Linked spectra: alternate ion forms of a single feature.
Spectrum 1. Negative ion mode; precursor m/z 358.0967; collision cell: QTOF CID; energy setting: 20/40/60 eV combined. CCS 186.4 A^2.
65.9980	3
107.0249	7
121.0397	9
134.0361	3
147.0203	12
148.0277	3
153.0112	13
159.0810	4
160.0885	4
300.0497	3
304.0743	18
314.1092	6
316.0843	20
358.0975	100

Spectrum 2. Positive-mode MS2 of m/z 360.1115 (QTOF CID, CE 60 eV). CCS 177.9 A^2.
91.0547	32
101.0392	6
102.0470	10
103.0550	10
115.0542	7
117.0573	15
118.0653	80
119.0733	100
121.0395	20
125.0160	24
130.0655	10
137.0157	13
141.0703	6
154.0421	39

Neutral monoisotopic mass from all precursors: 359.1040 from 358.0967 as [M-H]-, 359.1042 from 360.1115 as [M+H]+.
Question: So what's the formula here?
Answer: C18H18ClN3O3
Question: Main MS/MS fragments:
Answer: from the [M+H]+ precursor, 154.0421 C8H9ClN+; 125.0160 C7H6Cl+; 119.0733 C8H9N+; 118.0653 C8H8N+; 91.0547 C7H7+
Question: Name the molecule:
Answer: 3-{2-[2-(2-chlorophenyl)-5-methylmorpholin-4-yl]-2-oxoethyl}-5-methyl-1,2-oxazole-4-carbonitrile
Question: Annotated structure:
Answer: c1(Cl)ccccc1C1CN(C(=O)Cc2noc(C)c2C#N)C(C)CO1
